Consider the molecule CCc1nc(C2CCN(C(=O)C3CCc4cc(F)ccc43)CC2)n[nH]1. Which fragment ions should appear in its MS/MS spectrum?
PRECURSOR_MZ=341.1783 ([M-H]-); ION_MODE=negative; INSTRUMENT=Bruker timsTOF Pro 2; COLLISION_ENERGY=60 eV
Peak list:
dominant (above 30% of base peak): 122.0722 [C6H8N3-]; 164.1072; 177.1146 [C9H13N4-]; 179.1306 [C9H15N4-]
intermediate (5-30%): 135.0803 [C9H11O-]; 148.0876 [C8H10N3-]; 150.1032 [C8H12N3-]
minor (below 5%): 107.0480; 162.1045
Collision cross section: 191.3
